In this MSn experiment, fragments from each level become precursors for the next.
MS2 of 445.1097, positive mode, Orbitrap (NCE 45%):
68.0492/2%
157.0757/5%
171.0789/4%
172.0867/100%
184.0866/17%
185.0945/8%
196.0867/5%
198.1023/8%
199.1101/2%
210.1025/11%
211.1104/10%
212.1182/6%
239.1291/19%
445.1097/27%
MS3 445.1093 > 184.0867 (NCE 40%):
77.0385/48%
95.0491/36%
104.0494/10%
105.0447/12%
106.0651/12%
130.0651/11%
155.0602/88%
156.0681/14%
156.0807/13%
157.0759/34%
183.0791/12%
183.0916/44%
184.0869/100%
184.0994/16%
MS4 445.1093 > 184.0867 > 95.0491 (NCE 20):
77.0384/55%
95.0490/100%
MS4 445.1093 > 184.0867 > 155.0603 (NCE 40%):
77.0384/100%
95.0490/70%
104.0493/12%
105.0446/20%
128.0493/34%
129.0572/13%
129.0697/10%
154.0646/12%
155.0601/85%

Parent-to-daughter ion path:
C21H22ClN4O3S+ -(C10H12ClNO3S)-> C11H10N3+ -(CH3N)-> C10H7N2+
Ion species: [M+H]+
Give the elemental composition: C21H21ClN4O3S
Output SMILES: c1(OC)ccc(Cl)cc1S(=O)(=O)N1CCN(c2ccc(-c3ccccc3)nn2)CC1
